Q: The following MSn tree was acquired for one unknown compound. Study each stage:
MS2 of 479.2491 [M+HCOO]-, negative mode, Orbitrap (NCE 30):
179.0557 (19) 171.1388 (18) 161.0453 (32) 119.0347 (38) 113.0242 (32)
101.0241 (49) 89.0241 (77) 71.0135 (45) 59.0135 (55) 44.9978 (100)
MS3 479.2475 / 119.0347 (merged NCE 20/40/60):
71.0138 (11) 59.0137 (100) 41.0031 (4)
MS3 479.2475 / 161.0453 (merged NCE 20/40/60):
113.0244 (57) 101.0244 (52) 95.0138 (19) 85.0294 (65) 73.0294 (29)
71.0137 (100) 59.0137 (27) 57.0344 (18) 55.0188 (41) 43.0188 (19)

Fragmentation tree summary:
C22H39O11-, minus C18H32O7 gives C4H7O4-
C22H39O11-, minus C16H30O6 gives C6H9O5-
Question: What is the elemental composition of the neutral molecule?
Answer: C21H38O9
Question: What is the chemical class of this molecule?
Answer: Prenol lipids
Question: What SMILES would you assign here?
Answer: CC(C)CCC1(O)C(=O)C(C)(C)C(OC2OC(CO)C(O)C(O)C2O)C(C)(C)C1O
